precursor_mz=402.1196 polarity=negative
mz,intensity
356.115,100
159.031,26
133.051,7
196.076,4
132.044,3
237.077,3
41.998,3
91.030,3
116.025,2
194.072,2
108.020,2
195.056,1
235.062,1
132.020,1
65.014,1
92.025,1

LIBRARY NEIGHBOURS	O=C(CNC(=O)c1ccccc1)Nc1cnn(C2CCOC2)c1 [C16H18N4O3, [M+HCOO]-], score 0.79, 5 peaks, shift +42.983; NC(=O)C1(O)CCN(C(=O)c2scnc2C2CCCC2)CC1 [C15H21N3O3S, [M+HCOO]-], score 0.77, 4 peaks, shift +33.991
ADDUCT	[M+HCOO]-
CANDIDATE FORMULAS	C20H23NOS2 (-2.0 ppm), C14H22F3NO4S (-2.1 ppm), C20H15N5O2 (-3.3 ppm); 37 CHNOPSFCl formulas within 5 ppm
FORMULA	C20H15N5O2
FRAGMENTS	356.115 C20H14N5O2-; 237.077 C13H9N4O-; 196.076 C13H10NO-; 159.031 C7H3N4O-; 133.051 C6H5N4-; 132.044 C6H4N4-; 41.998 CNO-
DIAGNOSTIC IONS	41.998 = cyanate
SMILES	O=C(Nc1ccccc1)c1cccc(C(=O)Nc2ccc3nncn3c2)c1
INSTRUMENT	Orbitrap ID-X
COLLISION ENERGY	stepped or merged NCE 15/20/60
